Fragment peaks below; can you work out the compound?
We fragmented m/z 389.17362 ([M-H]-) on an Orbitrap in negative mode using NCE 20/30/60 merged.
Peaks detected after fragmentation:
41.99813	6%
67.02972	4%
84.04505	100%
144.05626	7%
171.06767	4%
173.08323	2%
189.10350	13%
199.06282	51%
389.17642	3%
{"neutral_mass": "390.1804", "precursor_ion": "C21H21N6O2-", "fragments": "199.06282 C10H7N4O-, 189.10350 C11H13N2O-, 171.06767 C9H7N4-, 144.05626 C8H6N3-, 84.04505 C4H6NO-, 67.02972 C3H3N2-, 41.99813 CNO-", "diagnostic_ions": "41.99813 = cyanate", "formula": "C21H22N6O2", "rdbe": "14", "groups": "lactam; urea; benzene ring; pyridine; imidazole", "smiles": "O=C(NCc1ccc(-n2ccnc2)nc1)Nc1ccc(CN2CCCC2=O)cc1"}
